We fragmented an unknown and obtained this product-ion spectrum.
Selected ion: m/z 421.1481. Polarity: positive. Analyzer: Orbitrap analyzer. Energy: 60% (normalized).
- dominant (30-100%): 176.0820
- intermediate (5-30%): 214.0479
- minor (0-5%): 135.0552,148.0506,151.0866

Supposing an [M+H]+ ion, M works out to 421.1481 - 1.0073 = 420.1408 Da.
Of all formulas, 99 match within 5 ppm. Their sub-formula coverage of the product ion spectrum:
C20H19F3N4O3 -0.2 ppm, 100%
C18H16N10O3 +0.3 ppm, 100%
C15H25N4O8P -0.4 ppm, 100%
In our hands C20H19F3N4O3 and C18H16N10O3 covered the product ions equally; we went with C20H19F3N4O3 (-0.2 ppm, RDBE 12).
The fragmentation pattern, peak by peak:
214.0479 C10H7F3NO+, loss of C10H13N3O2
176.0820 C9H10N3O+, loss of C11H10F3NO2
151.0866 C8H11N2O+, loss of C12H9F3N2O2
148.0506 C7H6N3O+, loss of C13H14F3NO2
Matched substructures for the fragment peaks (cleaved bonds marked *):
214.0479 *c1nc(-c2ccccc2)oc1C(F)(F)F
176.0820 *CCN(C)c1ccc(NC(*)=O)cn1
148.0506 *C(=O)Nc1ccc(N(*)C)nc1
The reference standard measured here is DGAT1-IN-3, C20H19F3N4O3, COCCN(C)c1ccc(NC(=O)c2nc(-c3ccccc3)oc2C(F)(F)F)cn1.
